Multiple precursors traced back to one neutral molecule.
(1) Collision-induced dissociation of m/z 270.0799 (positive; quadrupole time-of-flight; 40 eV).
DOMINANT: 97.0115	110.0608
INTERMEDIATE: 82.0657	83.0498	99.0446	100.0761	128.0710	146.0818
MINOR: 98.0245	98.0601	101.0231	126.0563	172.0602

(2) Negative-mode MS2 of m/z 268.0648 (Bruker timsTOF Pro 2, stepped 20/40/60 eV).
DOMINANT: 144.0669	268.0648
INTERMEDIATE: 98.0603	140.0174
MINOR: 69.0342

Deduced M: 269.0726 from 270.0799 as [M+H]+; 269.0721 from 268.0648 as [M-H]-.
Formula: C12H15NO4S
Fragments: from the [M-H]- precursor, 144.0669 C6H10NO3-; 140.0174 C6H6NOS-; 98.0603 C5H8NO-
Smiles: O=C(Cc1ccsc1)N1CCC(O)(C(=O)O)CC1
